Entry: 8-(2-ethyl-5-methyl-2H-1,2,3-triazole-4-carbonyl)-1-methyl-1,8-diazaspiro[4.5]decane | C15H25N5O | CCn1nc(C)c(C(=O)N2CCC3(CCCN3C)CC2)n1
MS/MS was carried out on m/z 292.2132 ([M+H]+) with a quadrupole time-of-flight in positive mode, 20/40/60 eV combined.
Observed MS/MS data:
# intense (> 30 %)
138.067 [C6H8N3O+]; 292.214 [C15H26N5O+]
# moderate (5–30 %)
79.055 [C6H7+]; 110.035 [C4H4N3O+]; 138.128 [C9H16N+]; 167.094 [C7H11N4O+]
# faint (≤ 5 %)
249.172 [C13H21N4O+]; 261.172 [C14H21N4O+]
